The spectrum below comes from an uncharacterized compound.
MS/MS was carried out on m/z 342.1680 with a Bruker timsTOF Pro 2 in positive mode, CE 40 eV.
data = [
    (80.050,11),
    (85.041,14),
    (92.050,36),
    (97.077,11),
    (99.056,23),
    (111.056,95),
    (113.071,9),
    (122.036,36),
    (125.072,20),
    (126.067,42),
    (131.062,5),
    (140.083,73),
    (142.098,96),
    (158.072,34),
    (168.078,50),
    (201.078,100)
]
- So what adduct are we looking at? [M+H]+
- Precursor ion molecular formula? C16H20N7O2+
- To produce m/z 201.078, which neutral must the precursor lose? C6H11N3O
- What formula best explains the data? C16H19N7O2
- Write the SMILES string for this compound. O=C(Nc1ccn(Cc2ccncc2)n1)N1CCN2C(=O)NCC2C1
